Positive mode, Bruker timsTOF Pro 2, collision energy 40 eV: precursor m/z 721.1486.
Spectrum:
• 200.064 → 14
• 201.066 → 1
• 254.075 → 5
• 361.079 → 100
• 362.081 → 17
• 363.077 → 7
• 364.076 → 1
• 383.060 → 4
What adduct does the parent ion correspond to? [2M+H]+. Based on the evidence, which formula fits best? C13H14F2N4O4S.
